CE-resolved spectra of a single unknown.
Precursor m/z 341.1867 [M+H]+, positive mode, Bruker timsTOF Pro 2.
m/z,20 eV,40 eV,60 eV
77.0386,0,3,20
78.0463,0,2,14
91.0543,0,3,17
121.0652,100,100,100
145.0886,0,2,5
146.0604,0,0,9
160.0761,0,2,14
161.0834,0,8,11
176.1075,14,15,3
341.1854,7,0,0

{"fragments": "176.1075 C11H14NO+, 161.0834 C10H11NO+, 160.0761 C10H10NO+, 121.0652 C8H9O+, 91.0543 C7H7+, 78.0463 C6H6+, 77.0386 C6H5+", "formula": "C20H24N2O3", "smiles": "COc1ccc(CNC(=O)CNc2c(OC)ccc3c2CCC3)cc1"}
